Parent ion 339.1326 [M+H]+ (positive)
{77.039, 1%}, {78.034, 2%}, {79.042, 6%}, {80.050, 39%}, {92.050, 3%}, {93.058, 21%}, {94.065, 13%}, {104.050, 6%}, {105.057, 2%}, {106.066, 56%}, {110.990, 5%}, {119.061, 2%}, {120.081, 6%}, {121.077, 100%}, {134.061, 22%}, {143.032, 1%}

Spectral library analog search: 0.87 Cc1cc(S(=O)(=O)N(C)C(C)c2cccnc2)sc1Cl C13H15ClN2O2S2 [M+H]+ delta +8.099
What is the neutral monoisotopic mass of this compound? 338.1242
Formulas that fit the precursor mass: C17H17F3N2O2 (+3.3 ppm), C22H20ClF (+4.6 ppm), C14H21ClF6 (+5.1 ppm); 69 CHNOPSFCl formulas within 10 ppm
So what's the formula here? C17H17F3N2O2
Output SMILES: CC(Oc1ccccc1C(F)(F)F)C(=O)N(C)Cc1ccncc1
Instrument: Bruker timsTOF Pro 2
Which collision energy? 60 eV
Collision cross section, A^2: 173.6
